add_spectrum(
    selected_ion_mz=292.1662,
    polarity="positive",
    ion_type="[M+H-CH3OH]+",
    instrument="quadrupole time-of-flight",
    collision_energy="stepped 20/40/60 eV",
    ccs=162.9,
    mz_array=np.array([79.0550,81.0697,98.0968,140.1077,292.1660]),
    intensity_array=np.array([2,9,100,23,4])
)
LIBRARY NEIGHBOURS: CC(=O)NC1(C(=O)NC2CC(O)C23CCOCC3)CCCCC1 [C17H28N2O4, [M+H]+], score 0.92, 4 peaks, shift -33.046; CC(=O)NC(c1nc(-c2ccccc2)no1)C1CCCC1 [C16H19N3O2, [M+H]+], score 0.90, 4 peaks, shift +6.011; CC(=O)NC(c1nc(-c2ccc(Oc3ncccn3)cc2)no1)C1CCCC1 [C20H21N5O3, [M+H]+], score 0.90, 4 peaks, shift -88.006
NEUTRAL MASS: 323.1845
CANDIDATE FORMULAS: C16H25N3O4 (+2.0 ppm), C15H30ClNO4 (-3.7 ppm), C14H22FN7O (-5.7 ppm), C9H22FN9O3 (+6.7 ppm), C11H23F2N7O2 (-9.3 ppm); 23 CHNOPSFCl formulas within 10 ppm
FORMULA: C16H25N3O4
FRAGMENTS: 140.1077 C8H14NO+; 98.0968 C6H12N+; 81.0697 C6H9+
RDBE: 6
SMILES: COC1(c2nc(C3(NC(C)=O)CCCCC3)no2)CCOCC1
